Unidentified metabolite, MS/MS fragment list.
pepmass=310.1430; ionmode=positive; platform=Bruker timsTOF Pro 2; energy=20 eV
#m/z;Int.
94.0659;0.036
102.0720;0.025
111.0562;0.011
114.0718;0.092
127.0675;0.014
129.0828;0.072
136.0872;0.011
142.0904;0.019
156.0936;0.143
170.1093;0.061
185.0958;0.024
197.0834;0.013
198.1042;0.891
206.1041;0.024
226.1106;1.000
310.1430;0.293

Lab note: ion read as [M+H]+, so M = 310.1430 - 1.0073 = 309.1357 Da.
How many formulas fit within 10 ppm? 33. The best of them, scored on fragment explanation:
C11H23N3O5S -0.4 ppm, 82%
C13H20N5O2P +0.8 ppm, 95%
C12H16FN7O2 +2.5 ppm, 99%
C15H15N7O +6.2 ppm, 91%
C9H17F6N5 -10.0 ppm, 82%
The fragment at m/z 114.0718 argues against C13H20N5O2P, since only C12H16FN7O2 gives a fit, namely C6H9FN+.
Since C12H16FN7O2 explains more fragment intensity than any rival, it was chosen (+2.5 ppm, RDBE 8).
Explained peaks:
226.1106 C9H13FN5O+, loss of C3H4N2O
198.1042 C9H13FN3O+, loss of C3H4N4O
170.1093 C8H13FN3+, loss of C4H4N4O2
156.0936 C7H11FN3+, loss of C5H6N4O2
129.0828 C6H10FN2+, loss of C6H7N5O2
114.0718 C6H9FN+, loss of C6H8N6O2
Result: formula C12H16FN7O2, SMILES Cc1nc(CN2CC(F)CC2CNC(=O)c2c[nH]nn2)no1
